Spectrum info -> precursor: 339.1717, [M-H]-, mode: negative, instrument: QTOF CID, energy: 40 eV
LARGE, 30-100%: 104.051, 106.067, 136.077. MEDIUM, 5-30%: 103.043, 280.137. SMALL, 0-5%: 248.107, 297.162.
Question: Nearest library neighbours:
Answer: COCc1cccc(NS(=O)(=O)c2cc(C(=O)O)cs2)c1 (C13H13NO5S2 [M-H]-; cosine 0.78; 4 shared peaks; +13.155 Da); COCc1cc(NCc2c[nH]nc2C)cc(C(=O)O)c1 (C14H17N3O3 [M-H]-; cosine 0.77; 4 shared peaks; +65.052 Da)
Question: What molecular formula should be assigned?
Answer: C20H24N2O3
Question: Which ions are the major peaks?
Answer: 280.137 C18H18NO2-; 136.077 C8H10NO-; 106.067 C7H8N-; 104.051 C7H6N-; 103.043 C7H5N-
Question: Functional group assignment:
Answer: amide; methoxy; benzene ring
Question: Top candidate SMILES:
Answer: COCc1ccc(NC(=O)CC(NC(C)=O)c2ccc(C)cc2)cc1
